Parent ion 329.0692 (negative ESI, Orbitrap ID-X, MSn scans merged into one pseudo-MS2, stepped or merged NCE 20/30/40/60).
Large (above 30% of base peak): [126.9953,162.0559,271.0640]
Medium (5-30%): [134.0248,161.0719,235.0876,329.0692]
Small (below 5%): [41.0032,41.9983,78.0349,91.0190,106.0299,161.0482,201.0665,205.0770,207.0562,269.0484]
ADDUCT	[M-H]-
CANDIDATE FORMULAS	C12H20F2O4S2 (-1.9 ppm), C17H15ClN2O3 (-1.9 ppm), C18H10F4N2 (-4.6 ppm); 43 CHNOPSFCl formulas within 5 ppm
FORMULA	C17H15ClN2O3
PRECURSOR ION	C17H14ClN2O3-
FRAGMENTS	271.0640 C15H12ClN2O-; 269.0484 C15H10ClN2O-; 235.0876 C15H11N2O-; 201.0665 C11H9N2O2-; 162.0559 C9H8NO2-; 161.0719 C9H9N2O-; 126.9953 C6H4ClO-; 41.9983 CNO-
SMILES	O=C(COc1ccc(Cl)cc1)Nc1ccc2c(c1)CCC(=O)N2
